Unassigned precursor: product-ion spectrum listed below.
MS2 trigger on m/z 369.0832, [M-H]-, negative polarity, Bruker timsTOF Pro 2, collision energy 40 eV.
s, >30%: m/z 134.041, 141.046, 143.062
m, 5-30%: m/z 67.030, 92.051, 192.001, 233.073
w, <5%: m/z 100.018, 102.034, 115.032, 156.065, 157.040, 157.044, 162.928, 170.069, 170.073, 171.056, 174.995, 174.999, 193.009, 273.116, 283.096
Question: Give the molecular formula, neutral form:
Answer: C18H15FN4O2S
Question: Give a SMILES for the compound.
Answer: N(Cc1ccccc1-n1ccnc1)S(=O)(=O)Cc1ccc(C#N)cc1F
